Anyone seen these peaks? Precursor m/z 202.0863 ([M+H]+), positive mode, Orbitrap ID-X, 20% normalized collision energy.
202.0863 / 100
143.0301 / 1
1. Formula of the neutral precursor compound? C12H11NO2
2. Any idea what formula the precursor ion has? C12H12NO2+
